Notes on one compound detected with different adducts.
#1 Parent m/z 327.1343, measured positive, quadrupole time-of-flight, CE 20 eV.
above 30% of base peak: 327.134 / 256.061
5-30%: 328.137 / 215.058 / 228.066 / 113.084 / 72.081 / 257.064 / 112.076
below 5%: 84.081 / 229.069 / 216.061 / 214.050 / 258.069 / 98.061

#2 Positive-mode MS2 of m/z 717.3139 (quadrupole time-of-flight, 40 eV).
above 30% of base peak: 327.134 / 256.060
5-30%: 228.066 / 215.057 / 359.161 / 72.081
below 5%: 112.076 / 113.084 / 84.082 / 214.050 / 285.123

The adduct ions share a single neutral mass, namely 358.1532 from 327.1343 as [M+H-CH3OH]+; 358.1533 from 717.3139 as [2M+H]+.
- Neutral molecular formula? C19H22N2O5
- Note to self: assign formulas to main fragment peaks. from the [2M+H]+ precursor, 359.161 C19H23N2O5+, 327.134 C18H19N2O4+, 256.060 C14H10NO4+, 228.066 C13H10NO3+, 72.081 C4H10N+
- Deduced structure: COCc1ccc(C(=O)Nc2cccc(OCC(=O)N3CCCC3)c2)o1
